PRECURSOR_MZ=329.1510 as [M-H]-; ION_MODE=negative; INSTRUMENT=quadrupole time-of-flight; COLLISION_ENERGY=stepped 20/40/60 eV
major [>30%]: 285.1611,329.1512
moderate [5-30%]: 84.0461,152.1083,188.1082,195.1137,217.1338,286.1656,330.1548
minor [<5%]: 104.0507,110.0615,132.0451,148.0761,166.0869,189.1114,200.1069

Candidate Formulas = C18H28ClFS (-0.5 ppm), C18H22N2O4 (+1.0 ppm), C17H27ClO4 (-4.6 ppm), C10H27ClN6O2S (-6.7 ppm); 48 CHNOPSFCl formulas within 10 ppm
Formula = C18H22N2O4
Precursor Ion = C18H21N2O4-
Smiles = O=C(O)c1ccc(CNC(=O)C2CCCN(C(=O)C3CC3)C2)cc1
